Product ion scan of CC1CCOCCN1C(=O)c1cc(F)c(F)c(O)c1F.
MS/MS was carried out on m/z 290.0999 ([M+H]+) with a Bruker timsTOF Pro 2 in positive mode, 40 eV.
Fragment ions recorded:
**abundant, over 30%** 175.001 [C7H2F3O2+]
**less abundant, 5 to 30%** 119.011 [C5H2F3+],147.006 [C6H2F3O+],218.043 [C9H7F3NO2+]
Ion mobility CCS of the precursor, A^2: 157.6
